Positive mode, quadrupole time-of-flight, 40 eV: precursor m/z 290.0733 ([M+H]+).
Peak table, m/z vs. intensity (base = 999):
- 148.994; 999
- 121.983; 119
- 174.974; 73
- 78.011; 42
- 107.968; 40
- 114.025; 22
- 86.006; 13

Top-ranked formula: C11H16ClN3O2S
Compound: 3-(4-chloro-3-methyl-1,2-thiazol-5-yl)-1-(4-methyloxan-4-yl)urea
Compound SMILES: Clc1c(C)nsc1NC(=O)NC1(C)CCOCC1
